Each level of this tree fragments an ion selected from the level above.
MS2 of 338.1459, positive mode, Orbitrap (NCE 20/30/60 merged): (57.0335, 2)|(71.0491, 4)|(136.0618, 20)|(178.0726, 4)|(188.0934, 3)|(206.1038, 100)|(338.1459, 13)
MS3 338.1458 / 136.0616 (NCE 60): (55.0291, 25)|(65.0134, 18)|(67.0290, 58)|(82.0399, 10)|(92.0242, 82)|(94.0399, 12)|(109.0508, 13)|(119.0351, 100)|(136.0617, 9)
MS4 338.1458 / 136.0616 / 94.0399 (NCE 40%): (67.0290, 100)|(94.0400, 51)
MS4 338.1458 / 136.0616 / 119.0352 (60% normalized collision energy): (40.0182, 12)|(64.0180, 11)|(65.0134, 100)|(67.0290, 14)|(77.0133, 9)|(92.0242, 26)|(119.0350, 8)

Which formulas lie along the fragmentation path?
C14H20N5O5+, minus C9H14O5 gives C5H6N5+, minus CH2N2 gives C4H4N3+
C14H20N5O5+, minus C9H14O5 gives C5H6N5+, minus H3N gives C5H3N4+
1. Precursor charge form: [M+H]+
2. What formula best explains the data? C14H19N5O5
3. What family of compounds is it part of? Purine nucleosides
4. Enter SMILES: OCC1OC(n2cnc3c(NC4CCOC4)ncnc32)C(O)C1O
5. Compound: Tecadenoson
